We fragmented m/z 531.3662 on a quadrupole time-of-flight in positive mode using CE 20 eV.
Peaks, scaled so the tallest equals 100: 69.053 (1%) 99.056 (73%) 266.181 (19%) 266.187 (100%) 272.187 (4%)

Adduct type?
[2M+H]+
MolecularFormula:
C14H23N3O2
Q: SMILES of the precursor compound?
CC1CCCC(CCNC(=O)NCc2ccon2)C1
